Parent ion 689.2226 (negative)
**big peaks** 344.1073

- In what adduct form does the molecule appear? [2M-H]-
- What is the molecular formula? C17H19N3O3S
- Which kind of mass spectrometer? Bruker timsTOF Pro 2
- CE: 20 eV
- CCS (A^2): 250.4
